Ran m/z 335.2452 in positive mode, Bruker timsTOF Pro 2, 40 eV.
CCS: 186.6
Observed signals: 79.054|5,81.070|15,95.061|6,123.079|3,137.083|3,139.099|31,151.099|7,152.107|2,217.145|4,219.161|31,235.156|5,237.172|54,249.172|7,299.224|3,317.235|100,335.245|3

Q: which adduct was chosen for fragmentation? [M+H]+. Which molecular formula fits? C18H30N4O2. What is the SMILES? c1nc(N(C)CC2(O)CCCC2)cc(N(C)CC2(O)CCCC2)n1. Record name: 1-{[(6-{[(1-hydroxycyclopentyl)methyl](methyl)amino}pyrimidin-4-yl)(methyl)amino]methyl}cyclopentan-1-ol.
